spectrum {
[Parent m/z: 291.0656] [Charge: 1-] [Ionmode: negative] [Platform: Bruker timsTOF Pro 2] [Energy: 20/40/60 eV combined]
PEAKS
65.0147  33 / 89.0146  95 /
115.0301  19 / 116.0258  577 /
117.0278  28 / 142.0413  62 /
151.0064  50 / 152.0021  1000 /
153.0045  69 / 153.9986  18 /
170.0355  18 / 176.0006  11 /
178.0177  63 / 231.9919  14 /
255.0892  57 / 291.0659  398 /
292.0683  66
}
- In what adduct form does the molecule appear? [M-H]-
- Formula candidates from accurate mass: C13H13ClN4O2 (+0.6 ppm), C12H21O2PS2 (+2.8 ppm), C10H19ClF2O3S (+5.9 ppm); 58 CHNOPSFCl formulas within 10 ppm
- Give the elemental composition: C13H13ClN4O2
- How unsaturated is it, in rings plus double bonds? 9
- Can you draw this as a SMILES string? C(#N)c1cnc(NC2CC(=O)N(C(C)C)C2=O)c(Cl)c1
